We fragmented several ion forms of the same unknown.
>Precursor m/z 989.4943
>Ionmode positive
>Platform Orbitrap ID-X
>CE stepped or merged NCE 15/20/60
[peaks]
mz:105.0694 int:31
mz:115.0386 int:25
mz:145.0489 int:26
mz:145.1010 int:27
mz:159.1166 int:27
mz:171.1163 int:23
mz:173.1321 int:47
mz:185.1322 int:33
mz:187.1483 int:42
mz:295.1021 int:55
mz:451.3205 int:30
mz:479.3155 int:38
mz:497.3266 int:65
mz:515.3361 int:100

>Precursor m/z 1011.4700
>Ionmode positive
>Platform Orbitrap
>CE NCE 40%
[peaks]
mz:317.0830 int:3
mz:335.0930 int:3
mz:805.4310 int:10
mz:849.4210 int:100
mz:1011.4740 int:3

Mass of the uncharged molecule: 988.4870 from 989.4943 as [M+H]+, 988.4808 from 1011.4700 as [M+Na]+.
formula: C48H76O21
fragments: from the [M+Na]+ precursor, 849.4210 C42H66NaO16+, 317.0830 C11H18NaO9+
np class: Terpenoids > Triterpenoids
name: Esculentoside H
smiles: COC(=O)C1(C)CCC2(C(=O)OC3OC(CO)C(O)C(O)C3O)CCC3(C)C(=CCC4C5(C)CC(O)C(OC6OCC(OC7OC(CO)C(O)C(O)C7O)C(O)C6O)C(C)(CO)C5CCC43C)C2C1
main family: Phytolaccaceae
